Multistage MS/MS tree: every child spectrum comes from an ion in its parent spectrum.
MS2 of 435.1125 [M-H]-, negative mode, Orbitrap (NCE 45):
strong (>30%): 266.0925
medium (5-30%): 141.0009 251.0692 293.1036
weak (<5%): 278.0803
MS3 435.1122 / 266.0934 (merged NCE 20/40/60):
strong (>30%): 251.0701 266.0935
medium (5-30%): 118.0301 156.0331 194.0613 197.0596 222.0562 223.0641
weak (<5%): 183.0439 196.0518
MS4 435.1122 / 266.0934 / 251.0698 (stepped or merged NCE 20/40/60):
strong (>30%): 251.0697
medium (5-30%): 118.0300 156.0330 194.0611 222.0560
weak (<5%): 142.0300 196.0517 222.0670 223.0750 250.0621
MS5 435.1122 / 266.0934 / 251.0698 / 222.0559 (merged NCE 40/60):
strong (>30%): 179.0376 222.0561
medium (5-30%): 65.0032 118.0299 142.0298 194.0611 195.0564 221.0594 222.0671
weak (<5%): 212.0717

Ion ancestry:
C22H19N4O4S-, minus C7H7NO2S gives C15H12N3O2-, minus CH3 gives C14H9N3O2-, minus HN2 gives C14H8NO2-
Formula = C22H20N4O4S
Smiles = COc1ccc(-c2cc3nc4c(c(=O)n3[nH]2)CN(S(=O)(=O)c2ccccc2)CC4)cc1
Name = 2-(4-methoxyphenyl)-7-(phenylsulfonyl)-5,6,7,8-tetrahydropyrazolo[1,5-a]pyrido[4,3-d]pyrimidin-9(1H)-one
